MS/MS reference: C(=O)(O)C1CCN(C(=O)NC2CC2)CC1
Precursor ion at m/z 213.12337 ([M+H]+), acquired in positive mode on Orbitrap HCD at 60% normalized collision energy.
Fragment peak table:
41.03845:16 | 45.03334:3 | 55.05400:7 | 56.01288:8 | 56.04924:17 | 58.06488:6
65.03828:11 | 67.05391:100 | 69.06955:5 | 82.06478:7 | 84.08045:20 | 110.05978:8
